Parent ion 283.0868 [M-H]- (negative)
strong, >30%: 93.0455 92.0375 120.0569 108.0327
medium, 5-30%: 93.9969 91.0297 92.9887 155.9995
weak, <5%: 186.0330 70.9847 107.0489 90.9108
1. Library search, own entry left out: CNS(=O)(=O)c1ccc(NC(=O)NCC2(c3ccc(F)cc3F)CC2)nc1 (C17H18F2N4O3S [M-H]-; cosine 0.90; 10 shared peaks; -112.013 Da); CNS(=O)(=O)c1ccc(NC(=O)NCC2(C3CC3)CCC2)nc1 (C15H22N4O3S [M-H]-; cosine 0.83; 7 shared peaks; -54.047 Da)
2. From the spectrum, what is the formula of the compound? C11H16N4O3S
3. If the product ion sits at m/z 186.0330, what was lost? C5H7NO
4. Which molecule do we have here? 3-cyclobutyl-1-[5-(methylsulfamoyl)pyridin-2-yl]urea
5. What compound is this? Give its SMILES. CNS(=O)(=O)c1ccc(NC(=O)NC2CCC2)nc1
6. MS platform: Bruker timsTOF Pro 2
7. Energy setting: 60 eV
